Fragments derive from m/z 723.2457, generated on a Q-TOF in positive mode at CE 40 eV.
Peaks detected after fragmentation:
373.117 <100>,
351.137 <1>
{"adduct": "[2M+Na]+", "formula": "C17H19FN2O5", "precursor_ion": "C34H38F2N4NaO10+", "fragments": "373.117 C17H19FN2NaO5+"}
